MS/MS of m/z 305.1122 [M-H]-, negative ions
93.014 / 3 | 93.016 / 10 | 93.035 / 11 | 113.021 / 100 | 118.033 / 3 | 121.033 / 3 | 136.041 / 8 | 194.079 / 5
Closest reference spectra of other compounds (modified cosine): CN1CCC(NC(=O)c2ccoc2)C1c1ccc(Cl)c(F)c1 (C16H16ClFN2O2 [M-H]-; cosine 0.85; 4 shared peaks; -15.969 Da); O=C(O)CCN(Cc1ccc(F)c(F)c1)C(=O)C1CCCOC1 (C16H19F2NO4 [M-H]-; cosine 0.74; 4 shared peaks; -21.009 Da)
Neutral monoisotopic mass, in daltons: 306.1180
What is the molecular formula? C16H16F2N2O2
How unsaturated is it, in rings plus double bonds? 9
Structure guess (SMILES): CN1CCC(NC(=O)c2ccoc2)C1c1ccc(F)c(F)c1
Instrument: Bruker timsTOF Pro 2
Which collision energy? 40 eV
CCS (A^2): 169.3
